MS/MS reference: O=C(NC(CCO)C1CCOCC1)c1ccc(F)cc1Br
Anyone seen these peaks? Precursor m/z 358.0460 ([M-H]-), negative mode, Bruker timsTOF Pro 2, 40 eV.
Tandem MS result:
78.9197 [100]; 82.0669 [3]; 110.0611 [16]; 139.0761 [5]; 140.0720 [21]
